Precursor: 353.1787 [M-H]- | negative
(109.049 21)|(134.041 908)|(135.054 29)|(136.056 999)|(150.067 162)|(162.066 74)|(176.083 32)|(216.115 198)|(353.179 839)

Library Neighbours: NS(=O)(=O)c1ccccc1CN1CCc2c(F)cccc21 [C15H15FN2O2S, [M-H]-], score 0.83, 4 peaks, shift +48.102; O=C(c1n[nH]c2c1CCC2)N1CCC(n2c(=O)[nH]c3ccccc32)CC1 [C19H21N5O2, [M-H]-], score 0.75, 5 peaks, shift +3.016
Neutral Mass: 354.1856
Formula: C20H23FN4O
Groups: amide; aniline nitrogen; benzene ring; piperidine; pyrazole; aryl fluoride
Smiles: O=C(c1n[nH]c2c1CCC2)N1CCC(N2CCc3cc(F)ccc32)CC1
Name: 1-(1-{1H,4H,5H,6H-cyclopenta[c]pyrazole-3-carbonyl}piperidin-4-yl)-5-fluoro-2,3-dihydro-1H-indole
Instrument: Bruker timsTOF Pro 2
Collision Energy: 40 eV
Ccs: 196.2
